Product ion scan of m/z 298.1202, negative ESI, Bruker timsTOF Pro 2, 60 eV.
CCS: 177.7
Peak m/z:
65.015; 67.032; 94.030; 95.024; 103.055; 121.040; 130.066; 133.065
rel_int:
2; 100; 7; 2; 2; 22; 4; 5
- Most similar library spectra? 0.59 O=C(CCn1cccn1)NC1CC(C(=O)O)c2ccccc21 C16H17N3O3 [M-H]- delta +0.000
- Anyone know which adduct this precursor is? [M-H]-
- So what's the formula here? C16H17N3O3
- Which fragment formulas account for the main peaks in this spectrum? 133.065 C9H9O-; 121.040 C6H5N2O-; 67.032 C3H3N2-
- Which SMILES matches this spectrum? O=C(O)c1cccc2c1CCN(C(=O)CCn1cccn1)C2
